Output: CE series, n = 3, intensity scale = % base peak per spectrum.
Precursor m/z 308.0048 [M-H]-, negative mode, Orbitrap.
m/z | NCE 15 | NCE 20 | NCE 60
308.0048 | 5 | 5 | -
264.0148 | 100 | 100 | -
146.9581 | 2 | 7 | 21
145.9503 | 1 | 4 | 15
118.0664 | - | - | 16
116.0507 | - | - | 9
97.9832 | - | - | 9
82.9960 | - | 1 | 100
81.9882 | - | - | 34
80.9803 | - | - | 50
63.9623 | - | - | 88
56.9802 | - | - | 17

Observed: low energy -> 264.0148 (C12H10NO2S2-) base peak; high energy -> 82.9960 (C4H3S-) base peak.
FRAGMENTS	264.0148 C12H10NO2S2-; 146.9581 C4H3O2S2-; 145.9503 C4H2O2S2-; 118.0664 C8H8N-; 82.9960 C4H3S-; 81.9882 C4H2S-; 80.9803 C4HS-; 63.9623 O2S-
FORMULA	C13H11NO4S2
SMILES	O=C(O)c1cc(S(=O)(=O)N2CCc3ccccc32)cs1
